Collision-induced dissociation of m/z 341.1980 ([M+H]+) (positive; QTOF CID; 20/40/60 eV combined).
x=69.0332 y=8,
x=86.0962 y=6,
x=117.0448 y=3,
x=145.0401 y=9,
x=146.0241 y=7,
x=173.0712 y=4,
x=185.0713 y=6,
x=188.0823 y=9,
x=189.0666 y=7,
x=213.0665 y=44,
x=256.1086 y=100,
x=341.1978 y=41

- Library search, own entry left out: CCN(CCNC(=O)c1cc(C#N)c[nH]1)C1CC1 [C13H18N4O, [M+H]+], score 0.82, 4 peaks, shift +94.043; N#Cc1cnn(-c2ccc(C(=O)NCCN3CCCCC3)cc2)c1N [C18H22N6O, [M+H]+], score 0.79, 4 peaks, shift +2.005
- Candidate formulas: C12H24N10S (+0.3 ppm), C19H24N4O2 (+2.3 ppm), C17H29N2O3P (-2.5 ppm), C14H24F4N4O (+6.2 ppm), C17H23F3N4 (+9.5 ppm); 37 CHNOPSFCl formulas within 10 ppm
- Which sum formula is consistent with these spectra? C19H24N4O2
- Substructure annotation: amide; tertiary amine; benzene ring
- Output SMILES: c1cc(C(=O)NCCN(CC)C2CC2)cc(-c2noc(C3CC3)n2)c1
- What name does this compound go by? N-{2-[cyclopropyl(ethyl)amino]ethyl}-3-(5-cyclopropyl-1,2,4-oxadiazol-3-yl)benzamide
